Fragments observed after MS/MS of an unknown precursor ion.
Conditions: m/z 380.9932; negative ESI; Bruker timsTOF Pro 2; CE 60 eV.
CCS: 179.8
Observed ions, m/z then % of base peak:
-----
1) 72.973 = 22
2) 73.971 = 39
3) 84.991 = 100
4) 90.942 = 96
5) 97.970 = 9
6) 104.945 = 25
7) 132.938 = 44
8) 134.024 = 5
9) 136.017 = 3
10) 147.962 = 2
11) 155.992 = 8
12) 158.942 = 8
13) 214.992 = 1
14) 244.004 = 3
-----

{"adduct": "[M-H]-", "formula": "C13H10ClF3N2O4S", "smiles": "COc1cccc(OC(F)(F)F)c1CNC(=O)c1snc(O)c1Cl"}
